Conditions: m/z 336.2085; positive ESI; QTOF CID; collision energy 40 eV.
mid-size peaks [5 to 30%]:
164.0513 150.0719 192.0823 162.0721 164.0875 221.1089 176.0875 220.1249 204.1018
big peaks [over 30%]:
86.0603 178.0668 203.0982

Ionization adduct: [M+H]+
Mass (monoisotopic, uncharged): 335.2009
Composition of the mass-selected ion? C18H27FN3O2+
Propose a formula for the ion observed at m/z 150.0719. C9H9FN+
Loss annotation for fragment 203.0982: C6H15NO2
Formula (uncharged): C18H26FN3O2
Propose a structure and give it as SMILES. CN1CCN(c2ccc(F)cc2C(=O)NC2CCC(O)CC2)CC1
Best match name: 5-fluoro-N-(4-hydroxycyclohexyl)-2-(4-methylpiperazin-1-yl)benzamide
